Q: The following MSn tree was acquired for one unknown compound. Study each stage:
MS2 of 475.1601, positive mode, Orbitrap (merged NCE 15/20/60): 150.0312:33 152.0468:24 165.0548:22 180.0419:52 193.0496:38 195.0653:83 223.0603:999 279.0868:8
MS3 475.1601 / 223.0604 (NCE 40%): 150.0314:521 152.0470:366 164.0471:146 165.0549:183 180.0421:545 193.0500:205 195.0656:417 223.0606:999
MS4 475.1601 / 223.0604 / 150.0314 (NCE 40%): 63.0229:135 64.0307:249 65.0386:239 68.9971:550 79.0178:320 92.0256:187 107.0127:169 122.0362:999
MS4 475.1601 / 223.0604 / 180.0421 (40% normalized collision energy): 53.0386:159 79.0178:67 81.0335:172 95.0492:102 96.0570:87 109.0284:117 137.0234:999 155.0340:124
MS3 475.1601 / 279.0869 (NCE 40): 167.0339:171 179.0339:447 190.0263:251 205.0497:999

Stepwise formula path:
C24H27O10+, minus C13H16O5 gives C11H11O5+, minus C3H5O2 gives C8H6O3+
C24H27O10+, minus C13H16O5 gives C11H11O5+, minus C2H3O gives C9H8O4+
C24H27O10+, minus C10H12O4 gives C14H15O6+
1. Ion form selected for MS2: [M+H]+
2. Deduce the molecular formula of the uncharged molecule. C24H26O10
3. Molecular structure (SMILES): COC(=O)c1cc(OC)cc(OC)c1C(=O)c1c(OC)cc2c(c1O)C1CCC(O)C(C)(O2)O1
